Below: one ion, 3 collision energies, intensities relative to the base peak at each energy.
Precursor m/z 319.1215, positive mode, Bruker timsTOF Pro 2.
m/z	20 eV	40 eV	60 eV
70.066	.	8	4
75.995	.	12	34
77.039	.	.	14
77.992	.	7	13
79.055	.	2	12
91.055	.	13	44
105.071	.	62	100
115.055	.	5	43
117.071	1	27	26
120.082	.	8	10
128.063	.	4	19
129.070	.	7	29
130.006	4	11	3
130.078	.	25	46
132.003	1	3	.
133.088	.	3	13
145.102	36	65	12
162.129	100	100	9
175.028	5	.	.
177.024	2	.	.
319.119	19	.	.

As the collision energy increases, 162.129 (C11H16N+) gives way to 105.071 (C8H9+) as the dominant ion.
Adduct: [M+H]+
Fragments: 162.129 C11H16N+; 145.102 C11H13+; 133.088 C9H11N+; 130.078 C10H10+; 130.006 C5H5ClNO+; 129.070 C10H9+; 128.063 C10H8+; 117.071 C9H9+
Formula: C17H19ClN2O2
Smiles: c1cccc(C)c1C(NC(=O)Cc1c(C)noc1Cl)C1CC1
